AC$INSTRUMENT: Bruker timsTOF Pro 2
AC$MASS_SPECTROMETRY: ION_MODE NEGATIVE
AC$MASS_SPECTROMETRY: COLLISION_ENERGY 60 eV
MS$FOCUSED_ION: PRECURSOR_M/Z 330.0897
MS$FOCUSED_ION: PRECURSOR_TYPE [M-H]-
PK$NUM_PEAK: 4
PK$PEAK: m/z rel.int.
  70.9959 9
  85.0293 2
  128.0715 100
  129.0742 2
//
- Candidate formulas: C11H17F4N3O2S (-2.4 ppm), C16H17N3O3S (-6.3 ppm), C9H19F2N5O2S2 (+6.5 ppm), C16H14F5NO (-7.8 ppm); 71 CHNOPSFCl formulas within 10 ppm
- Chemical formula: C16H17N3O3S
- Report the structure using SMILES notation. CC1(C(=O)O)CCN(C(=O)Cc2csc(-c3cccnc3)n2)C1
